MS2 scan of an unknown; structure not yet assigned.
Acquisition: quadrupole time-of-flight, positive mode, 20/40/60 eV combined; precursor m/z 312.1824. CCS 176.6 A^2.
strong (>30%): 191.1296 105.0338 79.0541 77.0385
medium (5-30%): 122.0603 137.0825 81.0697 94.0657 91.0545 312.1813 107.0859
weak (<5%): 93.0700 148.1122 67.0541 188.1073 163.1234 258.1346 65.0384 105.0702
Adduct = [M+H]+
Formula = C17H21N5O
Smiles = N(C(=O)c1ccccc1)C1(c2nnn(CC3CC3)n2)CCCC1
